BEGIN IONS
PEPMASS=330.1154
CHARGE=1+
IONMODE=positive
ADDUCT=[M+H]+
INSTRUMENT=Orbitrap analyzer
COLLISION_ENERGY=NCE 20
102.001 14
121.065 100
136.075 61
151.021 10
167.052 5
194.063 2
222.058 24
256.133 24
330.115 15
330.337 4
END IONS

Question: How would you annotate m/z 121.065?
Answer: C8H9O+
Question: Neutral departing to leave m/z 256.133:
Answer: C2H2OS
Question: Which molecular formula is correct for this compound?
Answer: C18H19NO3S
Question: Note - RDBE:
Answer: 10
Question: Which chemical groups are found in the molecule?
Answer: lactam, methoxy, thioether, benzene ring
Question: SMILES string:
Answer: COc1ccc(C2SCC(=O)N2Cc2cccc(OC)c2)cc1
